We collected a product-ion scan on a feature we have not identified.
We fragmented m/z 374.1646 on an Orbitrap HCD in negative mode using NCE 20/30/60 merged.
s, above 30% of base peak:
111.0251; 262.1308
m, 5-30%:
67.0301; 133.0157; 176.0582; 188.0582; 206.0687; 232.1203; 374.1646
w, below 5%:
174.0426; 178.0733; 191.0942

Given [M-H]-, one obtains M = 374.1646 + 1.0073 = 375.1719 Da.
Only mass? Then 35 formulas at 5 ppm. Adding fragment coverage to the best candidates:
C15H23F2N5O4 +0.2 ppm, 96%
C15H29ClF3N3S -1.1 ppm, 89%
C18H22FN5O3 +3.2 ppm, 100%
C18H30FNO2S2 +4.5 ppm, 92%
With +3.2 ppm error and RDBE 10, C18H22FN5O3 fits the fragments better than the alternatives.
Going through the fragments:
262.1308 C12H16N5O2-, loss of C6H5FO
232.1203 C11H14N5O-, loss of C7H7FO2
206.0687 C8H8N5O2-, loss of C10H13FO
191.0942 C9H11N4O-, loss of C9H10FNO2
188.0582 C8H6N5O-, loss of C10H15FO2
176.0582 C7H6N5O-, loss of C11H15FO2
174.0426 C7H4N5O-, loss of C11H17FO2
133.0157 C5HN4O-, loss of C13H20FNO2
111.0251 C6H4FO-, loss of C12H17N5O2
Everything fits CC(C)(C)n1ncc2c(=O)[nH]c(NCC(O)COc3ccc(F)cc3)nc21, a C18H22FN5O3 molecule.
